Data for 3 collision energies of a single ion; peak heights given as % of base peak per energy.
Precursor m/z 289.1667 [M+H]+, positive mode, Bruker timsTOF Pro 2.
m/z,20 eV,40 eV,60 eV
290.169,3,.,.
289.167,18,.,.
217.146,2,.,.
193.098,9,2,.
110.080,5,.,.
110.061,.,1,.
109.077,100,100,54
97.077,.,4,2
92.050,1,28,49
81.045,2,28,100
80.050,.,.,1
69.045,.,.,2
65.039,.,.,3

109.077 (C6H9N2+) dominates at low energy and 81.045 (C4H5N2+) at high energy.
{"formula": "C15H20N4O2", "smiles": "OC(=O)CCN(Cc1cccnc1)Cc1nccn1CC"}
